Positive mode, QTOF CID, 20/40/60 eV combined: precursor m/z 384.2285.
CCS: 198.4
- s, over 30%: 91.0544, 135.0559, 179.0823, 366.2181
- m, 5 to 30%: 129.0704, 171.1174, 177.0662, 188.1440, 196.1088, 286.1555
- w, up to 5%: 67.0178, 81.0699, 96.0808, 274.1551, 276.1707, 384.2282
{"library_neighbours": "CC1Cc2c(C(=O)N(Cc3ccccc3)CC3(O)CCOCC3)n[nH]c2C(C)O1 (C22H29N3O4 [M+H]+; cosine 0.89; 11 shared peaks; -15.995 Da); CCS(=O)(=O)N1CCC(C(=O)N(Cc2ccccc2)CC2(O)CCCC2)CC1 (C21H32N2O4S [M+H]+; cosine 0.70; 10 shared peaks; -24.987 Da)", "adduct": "[M+H]+", "formula": "C22H29N3O3", "precursor_ion": "C22H30N3O3+", "fragments": "366.2181 C22H28N3O2+; 286.1555 C16H20N3O2+; 179.0823 C9H11N2O2+; 135.0559 C7H7N2O+; 91.0544 C7H7+", "neutral_losses": "H2O (water) to 366.2181", "smiles": "CC1Cc2c(C(=O)N(Cc3ccccc3)CC3(O)CCCC3)n[nH]c2C(C)O1"}
